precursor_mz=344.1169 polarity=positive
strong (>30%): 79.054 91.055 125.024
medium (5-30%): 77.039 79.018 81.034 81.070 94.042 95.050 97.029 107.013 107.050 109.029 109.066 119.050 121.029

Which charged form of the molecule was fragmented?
[M+H]+
How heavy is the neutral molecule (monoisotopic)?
343.1090
Which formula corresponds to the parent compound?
C15H21NO6S
Deduce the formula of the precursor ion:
C15H22NO6S+
Which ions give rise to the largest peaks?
109.066 C7H9O+, 91.055 C7H7+, 81.034 C5H5O+
What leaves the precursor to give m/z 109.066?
C8H13NO5S
Connectivity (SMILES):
CCOc1ccc(S(=O)(=O)N2CCC(C(=O)O)C2)cc1OCC
Instrument:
Bruker timsTOF Pro 2
Collision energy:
60 eV
CCS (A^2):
180.2
